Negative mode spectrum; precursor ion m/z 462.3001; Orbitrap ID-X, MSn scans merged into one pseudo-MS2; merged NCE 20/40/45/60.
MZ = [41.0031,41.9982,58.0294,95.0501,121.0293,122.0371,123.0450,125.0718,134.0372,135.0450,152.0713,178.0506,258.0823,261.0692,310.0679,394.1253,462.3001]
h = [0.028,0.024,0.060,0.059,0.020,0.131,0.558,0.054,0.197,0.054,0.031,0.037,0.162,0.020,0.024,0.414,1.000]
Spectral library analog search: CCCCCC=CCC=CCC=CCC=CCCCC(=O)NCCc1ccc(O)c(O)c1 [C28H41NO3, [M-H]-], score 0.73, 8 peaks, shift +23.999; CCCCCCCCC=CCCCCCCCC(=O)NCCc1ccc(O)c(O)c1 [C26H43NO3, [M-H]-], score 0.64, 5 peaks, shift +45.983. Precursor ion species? [M-H]-. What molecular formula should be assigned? C30H41NO3. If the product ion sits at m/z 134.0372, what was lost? C22H34NO. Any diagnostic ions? 41.9982 = cyanate. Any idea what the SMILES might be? CCC=CCC=CCC=CCC=CCC=CCC=CCCC(=O)NCCc1ccc(O)c(O)c1. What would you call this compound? dopamine-C22:6.
